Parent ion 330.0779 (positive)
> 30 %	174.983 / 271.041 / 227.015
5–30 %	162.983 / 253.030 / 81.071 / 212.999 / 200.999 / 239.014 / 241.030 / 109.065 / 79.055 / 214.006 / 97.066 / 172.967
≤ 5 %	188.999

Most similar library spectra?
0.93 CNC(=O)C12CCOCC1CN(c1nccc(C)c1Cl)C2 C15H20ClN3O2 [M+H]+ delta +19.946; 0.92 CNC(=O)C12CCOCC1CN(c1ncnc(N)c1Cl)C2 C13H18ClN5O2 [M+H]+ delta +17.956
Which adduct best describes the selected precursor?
[M+H]+
Formula:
C14H17Cl2N3O2
Q: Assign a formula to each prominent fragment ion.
271.041 C12H13Cl2N2O+; 227.015 C10H9Cl2N2+; 174.983 C6H5Cl2N2+
Functional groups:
amide; pyridine; pyrrolidine; aryl chloride
Annotated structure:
CNC(=O)C12CCOCC1CN(c1ncc(Cl)cc1Cl)C2
Name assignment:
(3aR,7aR)-2-(3,5-dichloropyridin-2-yl)-N-methyl-octahydropyrano[3,4-c]pyrrole-7a-carboxamide
Instrument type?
Bruker timsTOF Pro 2
Energy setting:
40 eV
CCS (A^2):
169.5
